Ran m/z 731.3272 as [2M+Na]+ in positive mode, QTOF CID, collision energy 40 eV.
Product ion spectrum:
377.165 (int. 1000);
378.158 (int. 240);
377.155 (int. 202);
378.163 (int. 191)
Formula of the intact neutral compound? C19H22N4O3.
